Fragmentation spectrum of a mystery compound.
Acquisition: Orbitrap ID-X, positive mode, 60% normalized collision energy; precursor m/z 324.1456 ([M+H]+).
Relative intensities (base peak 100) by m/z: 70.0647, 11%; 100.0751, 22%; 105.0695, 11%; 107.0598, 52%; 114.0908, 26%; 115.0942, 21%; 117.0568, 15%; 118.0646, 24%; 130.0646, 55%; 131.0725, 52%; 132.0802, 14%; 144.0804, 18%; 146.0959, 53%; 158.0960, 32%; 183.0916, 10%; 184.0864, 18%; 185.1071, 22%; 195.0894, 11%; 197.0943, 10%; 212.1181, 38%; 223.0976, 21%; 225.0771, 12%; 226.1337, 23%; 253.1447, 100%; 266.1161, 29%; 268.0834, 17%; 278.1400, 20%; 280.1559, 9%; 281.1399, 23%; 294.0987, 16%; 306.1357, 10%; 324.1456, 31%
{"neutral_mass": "323.1382", "fragments": "294.0987 C15H12N5O2+; 278.1400 C16H16N5+; 105.0695 C8H9+", "formula": "C17H17N5O2", "groups": "benzene ring; imidazole; pyrimidine", "name": "8-(2-ethylphenyl)-1,7-dimethyl-1,3,5-trihydro-4-imidazolino[1,2-h]purine-2,4-d ione", "smiles": "CCc1ccccc1-n1c(C)cn2c3c(=O)[nH]c(=O)n(C)c3nc12"}
